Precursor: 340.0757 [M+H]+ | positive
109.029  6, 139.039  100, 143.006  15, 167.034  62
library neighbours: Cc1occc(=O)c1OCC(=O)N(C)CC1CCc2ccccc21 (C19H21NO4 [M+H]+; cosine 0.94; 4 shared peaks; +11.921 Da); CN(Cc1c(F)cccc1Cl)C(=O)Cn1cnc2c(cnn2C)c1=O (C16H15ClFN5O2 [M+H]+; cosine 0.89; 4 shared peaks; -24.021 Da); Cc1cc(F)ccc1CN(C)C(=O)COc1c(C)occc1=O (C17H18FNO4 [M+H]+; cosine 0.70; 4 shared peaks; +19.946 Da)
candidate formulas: C9H14F5N3O3S (+2.4 ppm), C16H15ClFNO4 (+3.1 ppm), C8H16F3N3O6S (-8.2 ppm), C17H10FN3O4 (+8.5 ppm), C13H17Cl2F2N3O (-9.6 ppm); 94 CHNOPSFCl formulas within 10 ppm
formula: C16H15ClFNO4
rdbe: 9
smiles: Cc1occc(=O)c1OCC(=O)N(C)Cc1ccc(F)c(Cl)c1
instrument: Bruker timsTOF Pro 2
collision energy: stepped 20/40/60 eV
ccs: 174.9
